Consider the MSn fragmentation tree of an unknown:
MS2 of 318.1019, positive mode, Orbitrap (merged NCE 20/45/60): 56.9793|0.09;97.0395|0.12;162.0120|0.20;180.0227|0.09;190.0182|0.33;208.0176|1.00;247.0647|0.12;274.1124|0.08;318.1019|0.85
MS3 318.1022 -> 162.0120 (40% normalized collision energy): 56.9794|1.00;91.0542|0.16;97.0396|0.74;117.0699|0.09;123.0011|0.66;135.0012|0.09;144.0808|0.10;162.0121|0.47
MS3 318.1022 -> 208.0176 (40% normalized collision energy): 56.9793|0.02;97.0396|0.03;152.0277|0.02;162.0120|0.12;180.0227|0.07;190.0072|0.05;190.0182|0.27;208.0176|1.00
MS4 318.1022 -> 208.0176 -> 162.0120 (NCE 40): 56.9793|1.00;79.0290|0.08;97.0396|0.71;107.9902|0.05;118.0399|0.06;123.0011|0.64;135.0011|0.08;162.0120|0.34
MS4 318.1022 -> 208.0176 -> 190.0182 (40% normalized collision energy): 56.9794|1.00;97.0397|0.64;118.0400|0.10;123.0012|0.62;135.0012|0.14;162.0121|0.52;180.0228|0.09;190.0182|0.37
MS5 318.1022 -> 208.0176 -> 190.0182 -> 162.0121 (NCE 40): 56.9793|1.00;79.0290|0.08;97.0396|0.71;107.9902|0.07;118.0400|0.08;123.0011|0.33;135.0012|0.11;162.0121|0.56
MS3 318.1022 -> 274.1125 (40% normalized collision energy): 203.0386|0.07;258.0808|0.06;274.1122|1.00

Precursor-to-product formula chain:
C14H16N5O2S+ -(C7H12N2O2)-> C7H4N3S+
C14H16N5O2S+ -(C6H10N2)-> C8H6N3O2S+ -(CH2O2)-> C7H4N3S+
C14H16N5O2S+ -(CO2)-> C13H16N5S+
Adduct	[M+H]+
Formula	C14H15N5O2S
Smiles	C(=O)(c1csc(-c2ncccn2)n1)N1CC(=O)N(C)C(C)C1
